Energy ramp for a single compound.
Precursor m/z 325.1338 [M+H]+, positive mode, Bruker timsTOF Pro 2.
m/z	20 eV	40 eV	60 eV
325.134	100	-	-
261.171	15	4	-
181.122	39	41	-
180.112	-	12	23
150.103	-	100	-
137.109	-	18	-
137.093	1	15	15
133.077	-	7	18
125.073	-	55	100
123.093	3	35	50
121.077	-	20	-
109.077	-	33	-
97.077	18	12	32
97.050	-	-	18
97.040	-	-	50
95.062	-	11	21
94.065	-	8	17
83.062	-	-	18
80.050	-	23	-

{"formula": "C14H20N4O3S", "smiles": "CCn1cc(C2CN(S(=O)(=O)CC3(C#N)CC3)CCO2)cn1"}
